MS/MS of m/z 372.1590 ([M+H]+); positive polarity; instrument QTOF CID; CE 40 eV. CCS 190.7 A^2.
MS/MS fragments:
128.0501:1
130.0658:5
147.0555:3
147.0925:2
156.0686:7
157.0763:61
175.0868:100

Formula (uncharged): C19H22ClN5O
Annotation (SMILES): c1cnc(N2CCCC2)c(C(=O)N2CCN(c3ccncc3Cl)CC2)c1
Name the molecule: 1-(3-chloropyridin-4-yl)-4-[2-(pyrrolidin-1-yl)pyridine-3-carbonyl]piperazine
